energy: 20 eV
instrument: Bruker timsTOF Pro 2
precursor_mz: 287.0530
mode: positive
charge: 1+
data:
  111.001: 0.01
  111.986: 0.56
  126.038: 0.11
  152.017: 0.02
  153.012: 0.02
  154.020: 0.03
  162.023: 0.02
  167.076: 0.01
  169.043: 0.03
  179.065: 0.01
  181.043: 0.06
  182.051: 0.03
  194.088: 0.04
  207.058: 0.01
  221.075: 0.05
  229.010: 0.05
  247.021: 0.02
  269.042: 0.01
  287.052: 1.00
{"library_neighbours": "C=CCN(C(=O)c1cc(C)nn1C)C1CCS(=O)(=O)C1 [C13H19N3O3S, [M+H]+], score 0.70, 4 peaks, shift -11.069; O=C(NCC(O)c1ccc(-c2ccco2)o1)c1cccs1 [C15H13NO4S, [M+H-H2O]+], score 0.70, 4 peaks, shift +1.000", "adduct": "[M+H]+", "formula": "C11H14N2O3S2", "precursor_ion": "C11H15N2O3S2+", "fragments": "181.043 C8H9N2OS+, 126.038 C6H8NS+, 111.986 C4H2NOS+", "groups": "amide; sulfone; thiazole", "smiles": "c1(C(=O)N(CC=C)C2CCS(=O)(=O)C2)cscn1"}
